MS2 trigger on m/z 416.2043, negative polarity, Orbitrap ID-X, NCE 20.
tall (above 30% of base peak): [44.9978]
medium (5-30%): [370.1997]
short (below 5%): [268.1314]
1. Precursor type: [M+HCOO]-
2. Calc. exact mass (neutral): 371.2070
3. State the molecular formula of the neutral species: C18H25N7O2
4. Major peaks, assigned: 370.1997 C18H24N7O2-
5. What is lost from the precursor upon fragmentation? CH2O2 (formic acid from the adduct) to 370.1997
6. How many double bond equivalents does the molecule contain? 10
7. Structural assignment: CC(CO)(CO)Cn1cnc2c(N3CCCC(c4ccn[nH]4)C3)ncnc21
